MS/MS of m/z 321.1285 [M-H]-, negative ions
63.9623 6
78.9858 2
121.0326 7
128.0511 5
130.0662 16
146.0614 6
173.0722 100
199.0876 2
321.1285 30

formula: C16H22N2O3S
fragments: 173.0722 C10H9N2O-; 130.0662 C9H8N-; 121.0326 C4H9O2S-
groups: amide; sulfone; benzene ring; indole
smiles: CC(C)(C)S(=O)(=O)CCNC(=O)Cc1c[nH]c2ccccc12
name: 2-(1H-indol-3-yl)-N-[2-(2-methylpropane-2-sulfonyl)ethyl]acetamide
instrument: Bruker timsTOF Pro 2
collision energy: 20/40/60 eV combined
ccs: 170.7
